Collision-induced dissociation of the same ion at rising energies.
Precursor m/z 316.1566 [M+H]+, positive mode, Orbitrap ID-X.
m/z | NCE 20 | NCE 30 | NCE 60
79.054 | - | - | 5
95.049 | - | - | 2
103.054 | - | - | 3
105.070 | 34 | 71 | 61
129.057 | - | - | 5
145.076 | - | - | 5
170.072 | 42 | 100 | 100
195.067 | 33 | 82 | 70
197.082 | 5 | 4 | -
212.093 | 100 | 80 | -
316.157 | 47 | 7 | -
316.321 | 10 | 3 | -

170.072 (C10H8N3+) becomes the base peak at high energy, while 212.093 (C11H10N5+) holds that role at low energy.
- Molecular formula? C19H17N5
- What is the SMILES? CC(N=C(NC#N)Nc1cccc2ncccc12)c1ccccc1
